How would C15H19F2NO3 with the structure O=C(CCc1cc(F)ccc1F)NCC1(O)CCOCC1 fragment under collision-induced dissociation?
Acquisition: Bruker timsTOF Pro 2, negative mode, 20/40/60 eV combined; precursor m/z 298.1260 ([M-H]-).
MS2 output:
Faint (≤ 5 %): 113.0214 [C6H3F2-],146.0419,156.0455 [C10H6NO-],176.0504,298.1266 [C15H18F2NO3-]
Moderate (5–30 %): 69.0346 [C4H5O-],134.0410 [C8H5FN-],148.0571 [C9H7FN-],162.0363 [C9H5FNO-],178.0675 [C10H9FNO-],278.1197 [C15H17FNO3-]
Intense (> 30 %): 164.0520 [C9H7FNO-]
Ion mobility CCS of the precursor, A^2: 168.1
